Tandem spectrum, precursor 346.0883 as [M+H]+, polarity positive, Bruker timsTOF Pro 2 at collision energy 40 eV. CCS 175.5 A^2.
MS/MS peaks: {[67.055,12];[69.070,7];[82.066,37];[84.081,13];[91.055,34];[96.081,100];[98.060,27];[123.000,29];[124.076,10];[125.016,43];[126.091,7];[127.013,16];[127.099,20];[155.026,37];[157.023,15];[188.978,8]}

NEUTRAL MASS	345.0802
PRECURSOR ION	C15H21ClNO4S+
FRAGMENTS	155.026 C8H8ClO+; 125.016 C7H6Cl+; 96.081 C6H10N+; 91.055 C7H7+; 82.066 C5H8N+
DIAGNOSTIC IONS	125.016 = chlorobenzyl, 91.055 = benzyl/tropylium
FORMULA	C15H20ClNO4S
RDBE	6
GROUPS	methoxy; sulfonamide; benzene ring; morpholine; aryl chloride
SMILES	COCc1cc(Cl)cc(S(=O)(=O)N2CCOC3(CCC3)C2)c1
NAME	8-[3-chloro-5-(methoxymethyl)benzenesulfonyl]-5-oxa-8-azaspiro[3.5]nonane
